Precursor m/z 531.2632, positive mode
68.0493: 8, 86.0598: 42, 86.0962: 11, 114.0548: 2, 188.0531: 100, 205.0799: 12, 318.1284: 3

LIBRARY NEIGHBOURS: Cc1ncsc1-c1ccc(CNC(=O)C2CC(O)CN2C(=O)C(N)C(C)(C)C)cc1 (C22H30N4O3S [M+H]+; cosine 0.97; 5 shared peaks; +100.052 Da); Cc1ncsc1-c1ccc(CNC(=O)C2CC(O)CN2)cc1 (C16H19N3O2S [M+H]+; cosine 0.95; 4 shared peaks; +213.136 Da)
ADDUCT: [M+H]+
FORMULA: C27H38N4O5S
FRAGMENTS: 205.0799 C11H13N2S+, 188.0531 C11H10NS+, 86.0962 C5H12N+, 86.0598 C4H8NO+, 68.0493 C4H6N+
SMILES: N(Cc1ccc(-c2scnc2C)cc1)C(=O)C1CC(O)CN1C(=O)C(NC(=O)OC(C)(C)C)C(C)(C)C
NAME: (S,R,S)-AHPC-Boc
INSTRUMENT: Orbitrap ID-X
COLLISION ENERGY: NCE 60%
